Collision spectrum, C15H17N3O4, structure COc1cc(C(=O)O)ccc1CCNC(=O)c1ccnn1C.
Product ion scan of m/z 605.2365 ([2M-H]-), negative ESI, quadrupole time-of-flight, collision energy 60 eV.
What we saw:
Large, > 30 %: m/z 81.046, 258.125, 302.115
Medium, 5–30 %: m/z 106.043, 118.066, 124.052, 150.032, 165.056, 226.099
Small, ≤ 5 %: m/z 121.066, 176.073
